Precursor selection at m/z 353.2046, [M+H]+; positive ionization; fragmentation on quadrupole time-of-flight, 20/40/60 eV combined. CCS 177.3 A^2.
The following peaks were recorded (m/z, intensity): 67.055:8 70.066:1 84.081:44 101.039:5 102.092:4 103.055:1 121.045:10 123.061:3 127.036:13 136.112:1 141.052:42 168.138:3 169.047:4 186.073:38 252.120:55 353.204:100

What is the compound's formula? C19H26F2N2O2. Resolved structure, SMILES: C1(NC(=O)CCc2cc(F)ccc2F)CCCC1N1CCC(OC)C1.
